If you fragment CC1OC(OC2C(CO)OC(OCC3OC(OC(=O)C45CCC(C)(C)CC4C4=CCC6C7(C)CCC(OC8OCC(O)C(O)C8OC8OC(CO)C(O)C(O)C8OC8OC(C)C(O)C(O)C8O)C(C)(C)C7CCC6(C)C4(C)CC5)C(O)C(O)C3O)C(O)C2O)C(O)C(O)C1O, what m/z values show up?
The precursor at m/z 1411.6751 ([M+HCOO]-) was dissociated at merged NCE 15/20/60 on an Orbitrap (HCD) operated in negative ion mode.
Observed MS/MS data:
59.013, 7 C2H3O2-;
71.013, 40 C3H3O2-;
73.029, 26 C3H5O2-;
83.013, 15 C4H3O2-;
85.029, 39 C4H5O2-;
87.008, 13 C3H3O3-;
89.024, 9 C3H5O3-;
95.013, 5 C5H3O2-;
97.029, 11 C5H5O2-;
101.024, 67 C4H5O3-;
112.016, 9;
113.024, 24 C5H5O3-;
115.039, 7 C5H7O3-;
125.024, 11 C6H5O3-;
131.034, 13 C5H7O4-;
161.045, 8 C6H9O5-;
455.353, 100;
469.158, 12;
569.387, 9;
587.397, 11
